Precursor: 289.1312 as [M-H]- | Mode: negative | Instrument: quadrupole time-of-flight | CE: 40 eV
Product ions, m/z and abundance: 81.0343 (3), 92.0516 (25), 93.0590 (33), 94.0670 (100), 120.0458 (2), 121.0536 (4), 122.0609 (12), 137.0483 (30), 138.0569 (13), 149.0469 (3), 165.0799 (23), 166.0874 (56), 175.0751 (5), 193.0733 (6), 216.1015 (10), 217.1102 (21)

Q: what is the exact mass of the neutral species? 290.1379. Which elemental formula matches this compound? C14H18N4O3. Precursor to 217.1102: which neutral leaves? C3H4O2. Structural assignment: CCOC(=O)c1c(C)[nH]c(C(=O)Nc2cnn(C)c2)c1C.
